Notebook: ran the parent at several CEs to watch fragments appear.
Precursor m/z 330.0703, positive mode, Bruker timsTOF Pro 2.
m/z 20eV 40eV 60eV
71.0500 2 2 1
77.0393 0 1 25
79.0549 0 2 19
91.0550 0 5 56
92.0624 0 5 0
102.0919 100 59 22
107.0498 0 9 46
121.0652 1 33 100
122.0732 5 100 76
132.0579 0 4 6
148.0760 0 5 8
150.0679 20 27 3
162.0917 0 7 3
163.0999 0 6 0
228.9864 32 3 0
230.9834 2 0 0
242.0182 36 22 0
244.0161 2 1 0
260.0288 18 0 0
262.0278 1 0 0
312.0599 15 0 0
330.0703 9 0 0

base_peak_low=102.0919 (C5H12NO+); base_peak_high=121.0652 (C8H9O+)
ADDUCT	[M+H]+
FORMULA	C14H20BrNO3
NAME	N-[1-(2-bromo-5-methoxyphenyl)-2-hydroxyethyl]-N-methylbutanamide
SMILES	CCCC(=O)N(C)C(CO)c1cc(OC)ccc1Br
